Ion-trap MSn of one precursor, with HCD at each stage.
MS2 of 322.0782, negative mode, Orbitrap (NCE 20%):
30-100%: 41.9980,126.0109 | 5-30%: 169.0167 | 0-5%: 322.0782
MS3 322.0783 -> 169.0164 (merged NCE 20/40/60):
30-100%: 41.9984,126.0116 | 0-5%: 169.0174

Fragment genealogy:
C15H17ClN3OS- -(C8H11NS)-> C7H6ClN2O-
1. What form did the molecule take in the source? [M-H]-
2. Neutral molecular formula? C15H18ClN3OS
3. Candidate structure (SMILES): CN(C)C(CNC(=O)Nc1ccc(Cl)cc1)c1cccs1
